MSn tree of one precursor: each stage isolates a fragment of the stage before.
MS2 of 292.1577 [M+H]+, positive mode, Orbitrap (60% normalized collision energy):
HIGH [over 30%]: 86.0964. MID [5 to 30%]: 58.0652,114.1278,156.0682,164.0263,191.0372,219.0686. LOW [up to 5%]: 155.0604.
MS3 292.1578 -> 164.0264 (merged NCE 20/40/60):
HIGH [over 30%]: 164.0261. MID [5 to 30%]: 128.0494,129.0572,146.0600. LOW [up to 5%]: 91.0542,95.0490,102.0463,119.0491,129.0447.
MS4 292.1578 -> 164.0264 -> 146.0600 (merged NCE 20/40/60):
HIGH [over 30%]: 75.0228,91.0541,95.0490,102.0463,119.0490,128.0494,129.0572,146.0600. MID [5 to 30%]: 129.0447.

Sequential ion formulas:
C16H23ClN3+ -(C7H16N2)-> C9H7ClN+
formula	C16H22ClN3
smiles	CCN(CC)CCCNc1ccnc2cc(Cl)ccc12
name	AQ-13 free base
